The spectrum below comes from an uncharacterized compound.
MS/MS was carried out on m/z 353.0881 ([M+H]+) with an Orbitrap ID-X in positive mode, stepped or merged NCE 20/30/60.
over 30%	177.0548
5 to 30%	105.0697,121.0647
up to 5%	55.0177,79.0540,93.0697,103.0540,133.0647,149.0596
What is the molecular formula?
C16H16O9
Candidate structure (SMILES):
Cc1cc(=O)oc2cc(OC3OC(C(=O)O)C(O)C(O)C3O)ccc12
What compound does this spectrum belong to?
4-Methylumbelliferylglucuronide
